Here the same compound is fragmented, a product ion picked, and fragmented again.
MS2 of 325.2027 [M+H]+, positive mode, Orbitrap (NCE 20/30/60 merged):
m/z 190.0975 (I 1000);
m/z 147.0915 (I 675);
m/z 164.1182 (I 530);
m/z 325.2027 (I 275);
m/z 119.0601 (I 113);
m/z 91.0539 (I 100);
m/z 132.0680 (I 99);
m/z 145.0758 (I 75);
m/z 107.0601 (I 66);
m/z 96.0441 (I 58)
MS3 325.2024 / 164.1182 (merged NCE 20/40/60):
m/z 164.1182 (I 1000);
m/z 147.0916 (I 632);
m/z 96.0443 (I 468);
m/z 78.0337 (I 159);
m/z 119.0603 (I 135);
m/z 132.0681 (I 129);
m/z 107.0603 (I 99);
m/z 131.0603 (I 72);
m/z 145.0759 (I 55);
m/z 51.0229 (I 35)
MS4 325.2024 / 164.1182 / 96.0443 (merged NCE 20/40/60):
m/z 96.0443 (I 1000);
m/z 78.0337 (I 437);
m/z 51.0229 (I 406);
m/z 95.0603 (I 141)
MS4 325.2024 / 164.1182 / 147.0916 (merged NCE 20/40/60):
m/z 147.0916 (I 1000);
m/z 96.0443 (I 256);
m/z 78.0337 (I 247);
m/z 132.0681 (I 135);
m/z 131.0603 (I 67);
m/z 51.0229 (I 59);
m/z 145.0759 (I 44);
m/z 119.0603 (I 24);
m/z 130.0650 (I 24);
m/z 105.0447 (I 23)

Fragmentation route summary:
C19H25N4O+, minus C10H11NO gives C9H14N3+, minus H3N gives C9H11N2+
1. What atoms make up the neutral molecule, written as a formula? C19H24N4O
2. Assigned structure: O=C(NCCCc1ccccc1)NC1CCN(c2ccccn2)C1
